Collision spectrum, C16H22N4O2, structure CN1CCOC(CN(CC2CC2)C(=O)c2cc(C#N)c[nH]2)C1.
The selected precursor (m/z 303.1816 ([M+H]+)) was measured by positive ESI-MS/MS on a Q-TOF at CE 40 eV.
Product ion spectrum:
86.0964 17
88.0757 27
100.0756 17
112.0758 26
114.0916 100
119.0243 19
131.1181 40
185.1653 25
Collision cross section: 184.0
